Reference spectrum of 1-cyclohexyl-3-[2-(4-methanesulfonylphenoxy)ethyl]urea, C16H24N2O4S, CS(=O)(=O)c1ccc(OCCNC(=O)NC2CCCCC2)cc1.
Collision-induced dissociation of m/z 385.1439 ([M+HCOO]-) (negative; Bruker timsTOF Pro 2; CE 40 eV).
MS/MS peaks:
#m/z (Th)	relative abundance [%]	Annotation
171.0121	100	C7H7O3S-
155.9890	21	C6H4O3S-
214.0552	8	C9H12NO3S-
92.0264	3	C6H4O-
CCS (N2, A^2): 190.1
